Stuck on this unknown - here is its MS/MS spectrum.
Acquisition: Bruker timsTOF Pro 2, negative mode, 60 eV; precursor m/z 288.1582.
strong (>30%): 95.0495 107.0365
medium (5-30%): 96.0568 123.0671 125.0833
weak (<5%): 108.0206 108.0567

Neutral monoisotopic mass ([M-H]-): 288.1582 + 1.0073 = 289.1655 Da
At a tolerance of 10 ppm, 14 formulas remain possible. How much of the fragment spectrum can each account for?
C15H22F3NO +0.4 ppm, 100%
C13H19N7O +1.3 ppm, 100%
C10H20FN7O2 -2.7 ppm, 100%
C11H24N5O2P -4.4 ppm, 100%
C17H23NO3 -8.0 ppm, 100%
Coverage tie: C13H19N7O and C17H23NO3. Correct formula C13H19N7O, mass error +1.3 ppm, RDBE 8.
Taking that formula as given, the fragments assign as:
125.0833 C5H9N4-, loss of C8H9N3O
123.0671 C5H7N4-, loss of C8H11N3O
108.0206 C4H2N3O-, loss of C9H16N4
107.0365 C4H3N4-, loss of C9H15N3O
96.0568 C4H6N3-, loss of C9H12N4O
Annotated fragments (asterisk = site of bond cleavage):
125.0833 *N(C)Cc1nnc(C)n1*
123.0671 *N(C)Cc1nnc(C)n1*
108.0206 *C(=O)Nc1cnn(*)c1
Formula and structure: C13H19N7O; CCn1cc(NC(=O)C2Cn3c(C)nnc3CN2C)cn1
Without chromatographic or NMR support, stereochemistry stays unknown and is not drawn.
